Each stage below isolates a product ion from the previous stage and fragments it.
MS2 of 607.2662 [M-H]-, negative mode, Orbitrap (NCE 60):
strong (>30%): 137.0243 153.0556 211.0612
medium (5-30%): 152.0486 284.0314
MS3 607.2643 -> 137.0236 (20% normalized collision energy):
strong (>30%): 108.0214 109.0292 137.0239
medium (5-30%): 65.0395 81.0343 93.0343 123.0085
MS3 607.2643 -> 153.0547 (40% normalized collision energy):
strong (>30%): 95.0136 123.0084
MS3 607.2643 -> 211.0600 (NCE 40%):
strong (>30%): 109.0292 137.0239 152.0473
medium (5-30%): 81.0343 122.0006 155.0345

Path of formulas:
C33H39N2O9- -(C26H34N2O6)-> C7H5O3-
C33H39N2O9- -(C25H30N2O6)-> C8H9O3-
C33H39N2O9- -(C23H28N2O4)-> C10H11O5-
{"formula": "C33H40N2O9", "class": "Yohimbine alkaloids", "smiles": "COC(=O)C1C2CC3c4[nH]c5cc(OC)ccc5c4CCN3CC2CC(OC(=O)c2cc(OC)c(OC)c(OC)c2)C1OC", "name": "reserpine", "reported_from": "Rauvolfia serpentina, Rauvolfia verticillata, Alstonia constricta and others"}
